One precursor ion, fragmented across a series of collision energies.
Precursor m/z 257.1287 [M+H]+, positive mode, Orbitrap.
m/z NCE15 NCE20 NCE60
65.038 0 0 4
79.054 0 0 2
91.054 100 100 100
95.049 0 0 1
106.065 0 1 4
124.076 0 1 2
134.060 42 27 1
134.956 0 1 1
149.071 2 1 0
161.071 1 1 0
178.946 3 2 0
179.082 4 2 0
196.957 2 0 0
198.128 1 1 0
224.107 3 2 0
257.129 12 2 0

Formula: C15H16N2O2. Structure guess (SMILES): O=C(NO)c1ccc(C)c(NCc2ccccc2)c1. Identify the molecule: TH34.
